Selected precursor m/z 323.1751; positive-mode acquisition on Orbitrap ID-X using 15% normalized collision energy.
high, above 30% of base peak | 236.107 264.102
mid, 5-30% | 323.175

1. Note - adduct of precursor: [M+H]+
2. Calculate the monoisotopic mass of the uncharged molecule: 322.1681
3. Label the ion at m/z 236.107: C16H14NO+
4. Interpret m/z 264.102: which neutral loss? C3H9N
5. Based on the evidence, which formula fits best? C20H22N2O2
6. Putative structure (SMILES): CC(C)NC(=O)C(Cc1ccccc1)N1Cc2ccccc2C1=O
